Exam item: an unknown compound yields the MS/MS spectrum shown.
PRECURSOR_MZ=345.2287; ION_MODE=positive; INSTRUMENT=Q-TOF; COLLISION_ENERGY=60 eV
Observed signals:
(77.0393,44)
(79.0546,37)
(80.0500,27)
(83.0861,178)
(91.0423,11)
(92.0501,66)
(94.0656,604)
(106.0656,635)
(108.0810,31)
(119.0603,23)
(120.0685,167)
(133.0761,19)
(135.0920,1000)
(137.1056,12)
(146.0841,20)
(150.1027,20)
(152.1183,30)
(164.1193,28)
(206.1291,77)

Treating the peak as [M+H]+ leaves a neutral of 345.2287 - 1.0073 = 344.2214 Da.
23 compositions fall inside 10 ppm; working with C19H28N4O2 (+0.6 ppm; RDBE 8).
Fragment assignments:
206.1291 C11H16N3O+, loss of C8H13NO
135.0920 C8H11N2+, loss of C11H18N2O2
120.0685 C7H8N2+, loss of C12H21N2O2
106.0656 C7H8N+, loss of C12H21N3O2
94.0656 C6H8N+, loss of C13H21N3O2
92.0501 C6H6N+, loss of C13H23N3O2
83.0861 C6H11+, loss of C13H18N4O2
79.0546 C6H7+, loss of C13H22N4O2
77.0393 C6H5+, loss of C13H24N4O2
Substructures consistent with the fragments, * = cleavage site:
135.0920 *Cc1cccc(N(C)C)n1
120.0685 *c1cccc(N(C)C)n1
94.0656 *Cc1cccc(*)n1
92.0501 *Cc1cccc(*)n1
The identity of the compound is C1CCCC(C(=O)N2CC(C(=O)NCc3cccc(N(C)C)n3)C2)C1, formula C19H28N4O2.
